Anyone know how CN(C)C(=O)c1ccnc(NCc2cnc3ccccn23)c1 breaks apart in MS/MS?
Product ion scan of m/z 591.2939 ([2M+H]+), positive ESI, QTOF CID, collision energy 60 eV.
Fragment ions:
Big peaks [>30%]: [296.150 [C16H18N5O+],131.061 [C8H7N2+],119.060 [C7H7N2+]]
Mid-size peaks [5-30%]: [202.098,178.100]
Ion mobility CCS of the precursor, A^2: 230.4
